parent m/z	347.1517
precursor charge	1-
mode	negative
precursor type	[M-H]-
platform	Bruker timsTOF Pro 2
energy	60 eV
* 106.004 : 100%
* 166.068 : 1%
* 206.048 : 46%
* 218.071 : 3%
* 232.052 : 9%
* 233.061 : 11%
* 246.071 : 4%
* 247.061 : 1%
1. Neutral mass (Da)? 348.1586
2. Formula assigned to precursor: C20H19N4O2-
3. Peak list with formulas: 232.052 C14H6N3O-; 218.071 C14H8N3-; 206.048 C13H6N2O-; 106.004 C4N3O-
4. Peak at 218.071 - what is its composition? C14H8N3-
5. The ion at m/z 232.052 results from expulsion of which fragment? C6H13NO
6. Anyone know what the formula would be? C20H20N4O2
7. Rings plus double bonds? 13
8. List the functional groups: tertiary amine, nitrile, benzene ring, morpholine
9. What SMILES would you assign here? N#Cc1nc(-c2cccc3ccccc23)oc1NCCN1CCOCC1
